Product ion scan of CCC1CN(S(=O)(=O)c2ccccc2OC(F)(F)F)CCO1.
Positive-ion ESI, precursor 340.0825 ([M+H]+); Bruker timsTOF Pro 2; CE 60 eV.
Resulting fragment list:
> 95.030 (999)
> 84.081 (320) (C5H10N+)
> 75.023 (307) (C6H3+)
> 92.026 (214) (C6H4O+)
> 83.029 (197)
> 111.023 (152)
> 100.076 (84) (C5H10NO+)
> 74.015 (75) (C6H2+)
> 158.017 (73)
> 86.060 (37) (C4H8NO+)
> 82.065 (28) (C5H8N+)
